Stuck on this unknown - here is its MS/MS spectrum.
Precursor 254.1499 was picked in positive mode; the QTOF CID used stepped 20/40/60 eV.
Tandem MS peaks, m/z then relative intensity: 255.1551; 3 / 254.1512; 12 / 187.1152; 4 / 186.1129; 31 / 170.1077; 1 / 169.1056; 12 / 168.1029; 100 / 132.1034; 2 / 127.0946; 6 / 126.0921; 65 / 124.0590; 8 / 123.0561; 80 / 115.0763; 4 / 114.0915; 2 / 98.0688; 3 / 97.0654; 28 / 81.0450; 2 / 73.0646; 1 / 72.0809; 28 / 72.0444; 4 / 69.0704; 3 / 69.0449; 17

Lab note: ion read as [M+H]+, so M = 254.1499 - 1.0073 = 253.1426 Da.
The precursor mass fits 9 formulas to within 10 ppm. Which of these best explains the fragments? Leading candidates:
C12H19N3O3 -0.1 ppm, 90%
C10H21F2N3S +0.8 ppm, 23%
C9H20FN3O4 -4.6 ppm, 10%
C10H18F3N3O +9.6 ppm, 36%
C10H16FN7 -9.9 ppm, 12%
m/z 168.1029 -> C9H14NO2+ (from C12H19N3O3); no match within C10H18F3N3O.
Most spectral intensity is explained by C12H19N3O3; it sits at -0.1 ppm with RDBE 5.
Candidate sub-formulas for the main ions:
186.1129 C9H16NO3+, loss of C3H4N2
168.1029 C9H14NO2+, loss of C3H6N2O
126.0921 C7H12NO+, loss of C5H8N2O2
123.0561 C6H7N2O+, loss of C6H13NO2
97.0654 C6H9O+, loss of C6H11N3O2
Fragment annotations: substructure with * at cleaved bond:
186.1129 *CCC(=O)NC(CCC)CC(=O)O
168.1029 *CCC(=O)NC(CCC)CC(*)=O
123.0561 *C(=O)CCn1cccn1
97.0654 *C(=O)CC(*)CCC
What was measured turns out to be CCCC(CC(=O)O)NC(=O)CCn1cccn1, i.e. C12H19N3O3.
Similar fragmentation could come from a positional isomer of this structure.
